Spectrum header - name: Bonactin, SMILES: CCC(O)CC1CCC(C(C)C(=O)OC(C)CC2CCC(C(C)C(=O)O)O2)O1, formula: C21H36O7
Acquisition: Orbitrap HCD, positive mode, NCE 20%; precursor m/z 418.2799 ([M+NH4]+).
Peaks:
143.071 165 C7H11O3+
167.107 177 C10H15O2+
181.123 539 C11H17O2+
185.118 386 C10H17O3+
199.133 999 C11H19O3+
203.128 171 C10H19O4+
217.144 409 C11H21O4+
401.254 116 C21H37O7+
